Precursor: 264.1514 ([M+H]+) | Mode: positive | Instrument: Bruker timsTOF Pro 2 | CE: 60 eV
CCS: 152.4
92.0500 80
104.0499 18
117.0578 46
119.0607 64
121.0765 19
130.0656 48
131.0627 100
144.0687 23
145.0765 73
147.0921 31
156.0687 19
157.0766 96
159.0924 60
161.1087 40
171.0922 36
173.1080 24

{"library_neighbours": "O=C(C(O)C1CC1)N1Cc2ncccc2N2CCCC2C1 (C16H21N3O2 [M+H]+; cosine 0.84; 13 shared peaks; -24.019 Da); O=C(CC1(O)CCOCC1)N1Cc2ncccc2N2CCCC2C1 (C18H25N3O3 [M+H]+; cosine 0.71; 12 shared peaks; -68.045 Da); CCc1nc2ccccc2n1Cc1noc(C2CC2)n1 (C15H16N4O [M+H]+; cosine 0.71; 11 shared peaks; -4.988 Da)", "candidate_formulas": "C11H19F2N3O2 (-1.6 ppm), C14H18FN3O (+2.8 ppm), C9H21N5O2S (+9.6 ppm); 10 CHNOPSFCl formulas within 10 ppm", "formula": "C14H18FN3O", "smiles": "O=C(CCF)N1Cc2ncccc2N2CCCC2C1"}
